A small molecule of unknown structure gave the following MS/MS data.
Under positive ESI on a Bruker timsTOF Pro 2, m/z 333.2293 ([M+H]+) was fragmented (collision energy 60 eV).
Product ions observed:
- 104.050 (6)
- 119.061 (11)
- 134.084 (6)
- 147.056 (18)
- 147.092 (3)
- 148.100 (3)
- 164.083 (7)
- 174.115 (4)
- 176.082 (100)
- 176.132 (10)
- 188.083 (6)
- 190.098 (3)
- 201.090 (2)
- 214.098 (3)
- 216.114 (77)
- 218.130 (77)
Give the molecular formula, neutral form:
C18H28N4O2
Putative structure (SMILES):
c1(N2CCCC2)cc(CNC(=O)N2CC(C)OCC2C)cc(C)n1
Annotated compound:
2,5-dimethyl-N-{[2-methyl-6-(pyrrolidin-1-yl)pyridin-4-yl]methyl}morpholine-4-carboxamide
